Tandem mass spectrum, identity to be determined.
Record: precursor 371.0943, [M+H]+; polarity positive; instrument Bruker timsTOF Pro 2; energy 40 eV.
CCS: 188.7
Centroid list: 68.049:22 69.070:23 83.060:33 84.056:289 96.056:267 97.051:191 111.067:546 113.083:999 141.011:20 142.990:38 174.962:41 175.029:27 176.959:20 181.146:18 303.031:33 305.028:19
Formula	C15H19ClN4O3S
Smiles	c1cc(OCCC2CC2)c(S(=O)(=O)NCc2cnnn2C)cc1Cl
